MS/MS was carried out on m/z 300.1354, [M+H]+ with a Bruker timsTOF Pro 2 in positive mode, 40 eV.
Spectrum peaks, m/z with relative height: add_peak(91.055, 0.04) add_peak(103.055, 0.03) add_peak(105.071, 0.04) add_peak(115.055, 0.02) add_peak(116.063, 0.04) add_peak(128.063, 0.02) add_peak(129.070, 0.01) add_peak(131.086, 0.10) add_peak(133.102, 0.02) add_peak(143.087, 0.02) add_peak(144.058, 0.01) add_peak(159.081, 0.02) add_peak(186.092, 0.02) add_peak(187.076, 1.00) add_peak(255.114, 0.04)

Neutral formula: C16H17N3O3. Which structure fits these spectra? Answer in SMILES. CCc1ccc2oc(C(=O)Nc3nonc3CC)c(C)c2c1.
